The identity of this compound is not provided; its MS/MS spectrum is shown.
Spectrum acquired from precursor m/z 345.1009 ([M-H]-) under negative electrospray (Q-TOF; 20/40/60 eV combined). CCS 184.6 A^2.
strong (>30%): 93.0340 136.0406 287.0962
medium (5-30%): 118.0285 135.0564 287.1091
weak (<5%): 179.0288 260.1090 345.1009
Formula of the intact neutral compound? C18H19ClN2O3
Groups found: amide, benzene ring, aryl chloride
Elucidated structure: c1cc(OCC(=O)NCCCc2ccc(Cl)cc2)ccc1C(N)=O
